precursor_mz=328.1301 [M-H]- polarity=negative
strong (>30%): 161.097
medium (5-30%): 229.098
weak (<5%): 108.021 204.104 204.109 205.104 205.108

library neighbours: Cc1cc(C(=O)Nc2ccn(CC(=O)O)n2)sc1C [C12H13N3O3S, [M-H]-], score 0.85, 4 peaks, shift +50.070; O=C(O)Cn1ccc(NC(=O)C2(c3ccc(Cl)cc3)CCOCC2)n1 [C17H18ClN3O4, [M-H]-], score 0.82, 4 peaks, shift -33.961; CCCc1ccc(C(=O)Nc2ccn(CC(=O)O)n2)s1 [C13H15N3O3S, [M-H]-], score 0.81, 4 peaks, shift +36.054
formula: C17H19N3O4
fragments: 161.097 C11H13O-
smiles: O=C(O)Cn1ccc(NC(=O)C2(c3ccccc3)CCOCC2)n1
name: 2-[3-(4-phenyloxane-4-amido)-1H-pyrazol-1-yl]acetic acid
instrument: Bruker timsTOF Pro 2
collision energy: 40 eV
ccs: 199.5
